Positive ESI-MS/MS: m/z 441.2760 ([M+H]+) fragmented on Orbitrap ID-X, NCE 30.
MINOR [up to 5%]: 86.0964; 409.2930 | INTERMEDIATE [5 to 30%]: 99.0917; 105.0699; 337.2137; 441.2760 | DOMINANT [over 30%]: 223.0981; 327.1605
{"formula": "C27H32N6", "groups": "tertiary amine, aniline nitrogen, benzene ring, piperazine, pyrimidine", "smiles": "c1(C(C)Nc2ncnc3[nH]c(-c4ccc(CN5CCN(CC)CC5)cc4)cc23)ccccc1"}
